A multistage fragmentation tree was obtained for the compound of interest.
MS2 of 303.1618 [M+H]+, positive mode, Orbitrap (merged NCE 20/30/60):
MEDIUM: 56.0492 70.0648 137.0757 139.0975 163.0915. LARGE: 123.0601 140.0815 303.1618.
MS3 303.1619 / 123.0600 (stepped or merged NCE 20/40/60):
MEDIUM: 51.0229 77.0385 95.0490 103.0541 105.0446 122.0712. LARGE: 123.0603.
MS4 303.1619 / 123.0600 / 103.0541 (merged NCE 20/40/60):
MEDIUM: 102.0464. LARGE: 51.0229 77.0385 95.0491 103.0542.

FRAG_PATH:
C16H20FN4O+, minus C8H12N4O gives C8H8F+, minus FH gives C8H7+
{"formula": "C16H19FN4O", "smiles": "n1nccn1CC1CN(C(=O)CCc2ccc(F)c(C)c2)C1"}
